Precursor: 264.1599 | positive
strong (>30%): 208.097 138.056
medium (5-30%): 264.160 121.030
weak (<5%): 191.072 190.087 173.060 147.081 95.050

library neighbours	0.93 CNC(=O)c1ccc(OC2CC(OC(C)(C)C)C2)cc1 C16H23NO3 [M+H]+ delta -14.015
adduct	[M+H]+
candidate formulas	C8H21N7OS (-0.8 ppm), C15H21NO3 (+1.8 ppm), C13H23F2NS (+2.6 ppm), C9H22N5O2P (+5.7 ppm), C8H18FN7O2 (+7.7 ppm); 8 CHNOPSFCl formulas within 10 ppm
formula	C15H21NO3
fragments	208.097 C11H14NO3+, 147.081 C10H11O+, 138.056 C7H8NO2+, 121.030 C7H5O2+, 95.050 C6H7O+
neutral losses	C4H8 (butene) to 208.097
smiles	C1C(Oc2ccc(C(N)=O)cc2)CC1OC(C)(C)C
instrument	Bruker timsTOF Pro 2
collision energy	20 eV
ccs	271.3
